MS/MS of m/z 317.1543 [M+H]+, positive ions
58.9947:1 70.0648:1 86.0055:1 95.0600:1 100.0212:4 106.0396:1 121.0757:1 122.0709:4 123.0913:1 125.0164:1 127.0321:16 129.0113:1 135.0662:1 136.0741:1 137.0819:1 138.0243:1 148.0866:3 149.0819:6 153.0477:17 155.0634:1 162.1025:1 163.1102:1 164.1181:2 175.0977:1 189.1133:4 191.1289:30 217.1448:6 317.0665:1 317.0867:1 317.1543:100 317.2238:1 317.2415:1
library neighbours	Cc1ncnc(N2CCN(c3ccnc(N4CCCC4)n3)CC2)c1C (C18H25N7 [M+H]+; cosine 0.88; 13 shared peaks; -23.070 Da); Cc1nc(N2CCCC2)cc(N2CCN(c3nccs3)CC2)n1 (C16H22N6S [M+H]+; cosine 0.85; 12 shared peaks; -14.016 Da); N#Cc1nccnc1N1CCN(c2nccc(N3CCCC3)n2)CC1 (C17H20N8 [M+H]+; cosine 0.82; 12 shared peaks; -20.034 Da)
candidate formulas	C15H20N6S (0.0 ppm), C11H25FN2O5S (+0.6 ppm), C11H23ClF2N4O2 (-2.3 ppm); 21 CHNOPSFCl formulas within 5 ppm
formula	C15H20N6S
rdbe	9
name	2-(pyrrolidin-1-yl)-4-[4-(1,3-thiazol-2-yl)piperazin-1-yl]pyrimidine
smiles	c1cc(N2CCN(c3nccs3)CC2)nc(N2CCCC2)n1
instrument	Orbitrap ID-X
collision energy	NCE 20/60 merged
